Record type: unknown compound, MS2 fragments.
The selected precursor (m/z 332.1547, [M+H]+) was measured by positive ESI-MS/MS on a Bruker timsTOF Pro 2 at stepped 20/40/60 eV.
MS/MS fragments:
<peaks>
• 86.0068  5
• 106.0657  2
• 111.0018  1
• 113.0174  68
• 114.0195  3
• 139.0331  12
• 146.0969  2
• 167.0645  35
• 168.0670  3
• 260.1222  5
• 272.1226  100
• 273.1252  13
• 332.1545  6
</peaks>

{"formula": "C16H21N5OS", "name": "[(4-{[1-(1,3-thiazol-2-yl)piperidin-4-yl]amino}phenyl)methyl]urea", "smiles": "NC(=O)NCc1ccc(NC2CCN(c3nccs3)CC2)cc1"}
